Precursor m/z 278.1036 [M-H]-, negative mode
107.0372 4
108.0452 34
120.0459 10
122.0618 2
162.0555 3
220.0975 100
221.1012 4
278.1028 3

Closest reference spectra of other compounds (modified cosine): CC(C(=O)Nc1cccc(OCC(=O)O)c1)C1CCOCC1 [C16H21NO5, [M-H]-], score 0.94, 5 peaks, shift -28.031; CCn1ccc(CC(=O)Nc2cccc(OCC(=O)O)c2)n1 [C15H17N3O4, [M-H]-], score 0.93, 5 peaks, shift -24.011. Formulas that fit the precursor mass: C14H17NO5 (+0.7 ppm), C15H21NS2 (-2.4 ppm), C9H18ClN5O3 (+3.8 ppm), C8H18N5O4P (+4.4 ppm); 18 CHNOPSFCl formulas within 10 ppm. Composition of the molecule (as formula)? C14H17NO5. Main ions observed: 220.0975 C12H14NO3-, 120.0459 C7H6NO-, 108.0452 C6H6NO-. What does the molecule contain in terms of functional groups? carboxylic acid; amide; methoxy; benzene ring. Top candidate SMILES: COC1CC(C(=O)Nc2cccc(OCC(=O)O)c2)C1. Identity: 2-[3-(3-methoxycyclobutaneamido)phenoxy]acetic acid. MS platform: Bruker timsTOF Pro 2. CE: 20/40/60 eV combined. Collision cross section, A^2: 177.6.
